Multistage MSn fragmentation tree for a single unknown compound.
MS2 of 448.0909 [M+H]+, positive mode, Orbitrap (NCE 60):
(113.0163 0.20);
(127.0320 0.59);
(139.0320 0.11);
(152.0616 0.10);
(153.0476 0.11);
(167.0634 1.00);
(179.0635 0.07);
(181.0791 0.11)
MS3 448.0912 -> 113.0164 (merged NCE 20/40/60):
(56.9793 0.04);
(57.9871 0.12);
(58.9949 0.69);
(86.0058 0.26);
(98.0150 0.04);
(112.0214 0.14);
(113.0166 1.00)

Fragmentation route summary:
C21H23ClN3O2S2+ -(C17H18ClNO2S)-> C4H5N2S+
Formula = C21H22ClN3O2S2
Smiles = O=S(=O)(NCC1CCCN(c2nccs2)C1)c1cccc(-c2ccc(Cl)cc2)c1
